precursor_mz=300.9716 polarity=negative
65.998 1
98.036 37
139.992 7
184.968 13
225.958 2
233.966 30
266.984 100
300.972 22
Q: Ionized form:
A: [M-H]-
Q: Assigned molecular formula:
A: C10H8Cl2N4OS
Q: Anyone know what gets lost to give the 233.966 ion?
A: C3HNO
Q: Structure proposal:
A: N#CCC(=O)NNC(=S)Nc1ccc(Cl)c(Cl)c1
Q: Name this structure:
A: iKIX1
Q: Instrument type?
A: Orbitrap ID-X
Q: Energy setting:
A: 15% (normalized)
